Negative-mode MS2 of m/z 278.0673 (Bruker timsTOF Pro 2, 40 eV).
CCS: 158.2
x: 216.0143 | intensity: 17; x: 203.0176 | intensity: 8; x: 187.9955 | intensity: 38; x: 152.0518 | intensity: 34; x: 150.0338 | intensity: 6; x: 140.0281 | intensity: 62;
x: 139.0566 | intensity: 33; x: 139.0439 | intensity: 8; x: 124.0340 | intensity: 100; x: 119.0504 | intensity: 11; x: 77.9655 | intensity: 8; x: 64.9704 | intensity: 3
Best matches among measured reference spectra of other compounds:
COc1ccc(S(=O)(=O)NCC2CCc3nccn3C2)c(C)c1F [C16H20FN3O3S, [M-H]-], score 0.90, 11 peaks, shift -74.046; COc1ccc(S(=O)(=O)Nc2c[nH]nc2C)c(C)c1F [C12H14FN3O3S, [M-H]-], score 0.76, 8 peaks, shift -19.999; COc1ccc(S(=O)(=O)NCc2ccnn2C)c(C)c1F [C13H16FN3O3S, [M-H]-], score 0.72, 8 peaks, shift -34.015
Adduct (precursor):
[M-H]-
What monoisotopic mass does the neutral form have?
279.0741
Candidate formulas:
C11H15F2NO3S (+1.8 ppm), C14H9N5O2 (-3.8 ppm), C8H15Cl2N7 (-7.2 ppm); 27 CHNOPSFCl formulas within 10 ppm
Composition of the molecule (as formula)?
C11H15F2NO3S
Fragmentation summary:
216.0143 C8H7FNO3S-; 139.0566 C8H8FO-; 119.0504 C8H7O-
Neutral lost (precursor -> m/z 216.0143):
C3H7F
What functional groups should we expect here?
methoxy, sulfonamide, benzene ring, aryl fluoride
Assigned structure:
COc1ccc(S(=O)(=O)NCCCF)c(C)c1F
Which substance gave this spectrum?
3-fluoro-N-(3-fluoropropyl)-4-methoxy-2-methylbenzene-1-sulfonamide
